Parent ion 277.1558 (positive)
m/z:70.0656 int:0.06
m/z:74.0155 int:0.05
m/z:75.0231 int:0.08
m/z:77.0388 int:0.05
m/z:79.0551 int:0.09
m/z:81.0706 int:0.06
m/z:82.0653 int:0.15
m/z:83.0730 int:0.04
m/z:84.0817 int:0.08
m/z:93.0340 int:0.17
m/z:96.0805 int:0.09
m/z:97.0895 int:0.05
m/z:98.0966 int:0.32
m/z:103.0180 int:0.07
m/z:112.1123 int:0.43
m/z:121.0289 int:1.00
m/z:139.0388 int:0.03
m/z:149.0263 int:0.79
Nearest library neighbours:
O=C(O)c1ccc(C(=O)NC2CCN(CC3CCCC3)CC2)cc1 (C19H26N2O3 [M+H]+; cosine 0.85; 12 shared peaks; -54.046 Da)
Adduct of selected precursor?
[M+H]+
Neutral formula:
C15H20N2O3
Write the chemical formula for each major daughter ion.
121.0289 C7H5O2+; 112.1123 C7H14N+; 98.0966 C6H12N+
Loss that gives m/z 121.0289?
C8H16N2O
Which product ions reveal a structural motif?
70.0656 = pyrrolinium (proline/pyrrolidine immonium)
Detected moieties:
carboxylic acid; amide; tertiary amine; benzene ring; pyrrolidine
Structure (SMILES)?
CC1CCC(CNC(=O)c2ccc(C(=O)O)cc2)N1C
Instrument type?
Bruker timsTOF Pro 2
CE:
60 eV
